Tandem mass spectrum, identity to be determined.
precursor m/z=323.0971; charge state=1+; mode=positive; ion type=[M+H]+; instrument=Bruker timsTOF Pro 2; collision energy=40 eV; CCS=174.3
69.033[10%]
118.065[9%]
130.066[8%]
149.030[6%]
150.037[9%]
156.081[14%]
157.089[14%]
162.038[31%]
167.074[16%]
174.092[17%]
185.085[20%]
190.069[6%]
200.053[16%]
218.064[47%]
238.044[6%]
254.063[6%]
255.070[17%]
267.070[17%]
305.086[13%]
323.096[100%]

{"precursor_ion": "C17H15N4OS+", "fragments": "305.086 C17H13N4S+, 267.070 C14H11N4S+, 255.070 C13H11N4S+, 200.053 C12H10NS+, 162.038 C9H8NS+", "neutral_losses": "H2O (water) to 305.086", "formula": "C17H14N4OS", "rdbe": "13", "groups": "lactam; benzene ring; thiazole", "smiles": "O=C1CCCN1c1cccc(-c2csc(-c3cnccn3)n2)c1"}
